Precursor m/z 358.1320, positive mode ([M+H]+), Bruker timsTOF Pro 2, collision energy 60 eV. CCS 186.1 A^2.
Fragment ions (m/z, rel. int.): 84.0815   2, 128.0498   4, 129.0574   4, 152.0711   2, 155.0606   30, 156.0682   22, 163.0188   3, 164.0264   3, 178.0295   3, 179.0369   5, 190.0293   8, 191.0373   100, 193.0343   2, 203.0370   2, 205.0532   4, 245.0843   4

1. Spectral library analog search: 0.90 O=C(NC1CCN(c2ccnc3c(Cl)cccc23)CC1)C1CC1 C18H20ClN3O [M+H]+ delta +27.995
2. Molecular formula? C19H20ClN3O2
3. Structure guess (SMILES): O=C1CCCC(=O)N1C1CCN(c2ccnc3c(Cl)cccc23)CC1
4. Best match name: 1'-(8-chloroquinolin-4-yl)-[1,4'-bipiperidine]-2,6-dione
